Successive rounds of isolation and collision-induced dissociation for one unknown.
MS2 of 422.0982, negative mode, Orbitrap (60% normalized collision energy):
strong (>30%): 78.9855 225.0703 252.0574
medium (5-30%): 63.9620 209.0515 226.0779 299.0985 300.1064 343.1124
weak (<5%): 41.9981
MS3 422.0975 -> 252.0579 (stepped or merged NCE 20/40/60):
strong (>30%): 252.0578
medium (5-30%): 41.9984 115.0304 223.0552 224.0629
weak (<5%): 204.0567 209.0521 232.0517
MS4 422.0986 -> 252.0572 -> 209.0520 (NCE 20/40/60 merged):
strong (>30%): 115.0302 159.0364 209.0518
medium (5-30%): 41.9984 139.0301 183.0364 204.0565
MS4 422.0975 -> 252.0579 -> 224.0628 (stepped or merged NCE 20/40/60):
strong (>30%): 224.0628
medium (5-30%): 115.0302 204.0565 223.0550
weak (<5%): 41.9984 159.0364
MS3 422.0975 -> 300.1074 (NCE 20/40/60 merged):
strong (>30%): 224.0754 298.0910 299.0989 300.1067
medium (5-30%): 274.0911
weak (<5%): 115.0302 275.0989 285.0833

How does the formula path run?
C22H17FN3O3S- -(C8H10O2S)-> C14H7FN3O- -(CO)-> C13H7FN3-
1. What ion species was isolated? [M-H]-
2. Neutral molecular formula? C22H18FN3O3S
3. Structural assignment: Cc1ccc(S(C)(=O)=O)cc1C(=O)Nc1ccc(-c2nc3c(F)cccc3[nH]2)cc1
